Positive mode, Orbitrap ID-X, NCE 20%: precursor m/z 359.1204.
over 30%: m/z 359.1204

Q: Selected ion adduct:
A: [M+H]+
Q: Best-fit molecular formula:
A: C22H18N2OS
